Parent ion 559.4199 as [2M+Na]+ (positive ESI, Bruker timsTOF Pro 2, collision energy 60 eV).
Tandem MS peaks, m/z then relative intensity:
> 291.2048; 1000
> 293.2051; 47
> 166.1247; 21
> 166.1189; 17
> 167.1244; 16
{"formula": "C15H28N2O2", "fragments": "291.2048 C15H28N2NaO2+", "smiles": "CC(NC(=O)N(C)CC1CCCCC1O)C1CCC1"}
